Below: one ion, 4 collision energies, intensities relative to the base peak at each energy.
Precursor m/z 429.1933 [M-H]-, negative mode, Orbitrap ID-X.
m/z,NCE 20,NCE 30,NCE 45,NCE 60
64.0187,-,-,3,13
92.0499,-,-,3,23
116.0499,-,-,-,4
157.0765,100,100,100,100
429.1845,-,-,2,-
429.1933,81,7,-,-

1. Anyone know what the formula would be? C25H26N4O3
2. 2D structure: Cc1c(C(O)=C2C(=O)C(=O)N(CCN(C)C)C2c2ccccc2)cnn1-c1ccccc1
